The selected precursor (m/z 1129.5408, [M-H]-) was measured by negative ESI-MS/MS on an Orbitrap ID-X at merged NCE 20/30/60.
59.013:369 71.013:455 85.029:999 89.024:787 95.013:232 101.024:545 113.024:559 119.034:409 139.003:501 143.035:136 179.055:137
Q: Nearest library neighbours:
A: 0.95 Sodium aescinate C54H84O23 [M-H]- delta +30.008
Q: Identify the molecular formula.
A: C55H86O24
Q: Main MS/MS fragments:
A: 113.024 C5H5O3-, 89.024 C3H5O3-, 85.029 C4H5O2-
Q: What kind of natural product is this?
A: Terpenoids > Triterpenoids > Oleanane triterpenoids
Q: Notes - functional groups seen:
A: carboxylic acid, ester, alcohol, glycoside
Q: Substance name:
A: beta-Escin
Q: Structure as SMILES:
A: CC=C(C)C(=O)OC1C(OC(C)=O)C2(CO)C(O)CC3(C)C(=CCC4C5(C)CCC(OC6OC(C(=O)O)C(OC7OC(CO)C(O)C(O)C7O)C(O)C6OC6OC(CO)C(O)C(O)C6O)C(C)(CO)C5CCC43C)C2CC1(C)C
Q: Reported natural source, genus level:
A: Aesculus
